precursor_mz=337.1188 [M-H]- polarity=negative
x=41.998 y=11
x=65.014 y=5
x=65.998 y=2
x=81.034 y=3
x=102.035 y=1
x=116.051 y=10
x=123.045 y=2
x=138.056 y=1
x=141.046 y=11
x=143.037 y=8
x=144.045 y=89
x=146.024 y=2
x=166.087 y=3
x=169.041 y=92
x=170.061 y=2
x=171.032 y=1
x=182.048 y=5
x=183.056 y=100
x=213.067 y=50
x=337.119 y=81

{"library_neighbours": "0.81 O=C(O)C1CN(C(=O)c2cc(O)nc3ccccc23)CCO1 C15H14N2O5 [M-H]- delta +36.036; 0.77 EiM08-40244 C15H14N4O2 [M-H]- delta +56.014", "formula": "C19H18N2O4", "fragments": "213.067 C12H9N2O2-, 183.056 C11H7N2O-, 169.041 C10H5N2O-, 144.045 C9H6NO-, 41.998 CNO-", "diagnostic_ions": "41.998 = cyanate", "smiles": "Cc1ccc(C2COCCN2C(=O)c2c[nH]c(=O)c3ccccc23)o1", "instrument": "Orbitrap ID-X, MSn scans merged into one pseudo-MS2", "collision_energy": "merged NCE 20/40/45/60"}
